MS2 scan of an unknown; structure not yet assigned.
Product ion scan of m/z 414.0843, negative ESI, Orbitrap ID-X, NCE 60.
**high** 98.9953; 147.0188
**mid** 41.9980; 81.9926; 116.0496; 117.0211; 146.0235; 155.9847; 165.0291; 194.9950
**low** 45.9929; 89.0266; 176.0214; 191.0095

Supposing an [M-H]- ion, M works out to 414.0843 + 1.0073 = 415.0916 Da.
formula_candidates=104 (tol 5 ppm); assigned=C20H18ClN3O5; error=-4.6 ppm; rdbe=13
Formulas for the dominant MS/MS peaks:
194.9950 C8H4ClN2O2-, loss of C12H13NO3
176.0214 C8H4N2O3-, loss of C12H13ClNO2
165.0291 C7H5N2O3-, loss of C13H12ClNO2
155.9847 C6H3ClNO2-, loss of C14H14N2O3
147.0188 C7H3N2O2-, loss of C13H14ClNO3
116.0496 C8H6N-, loss of C12H11ClN2O5
41.9980 CNO-, loss of C19H17ClN2O4; cyanate
Fragment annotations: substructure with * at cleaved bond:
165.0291 *NC(=O)c1ccc([N+](=O)[O-])cc1*
155.9847 *c1ccc([N+](=O)[O-])cc1Cl
116.0496 *c1c[nH]c2ccccc12
Hit: ethyl 2-[(2-chloro-4-nitrophenyl)carbonylamino]-3-indol-3-ylpropanoate, C20H18ClN3O5, CCOC(=O)C(Cc1c[nH]c2ccccc12)NC(=O)c1ccc([N+](=O)[O-])cc1Cl
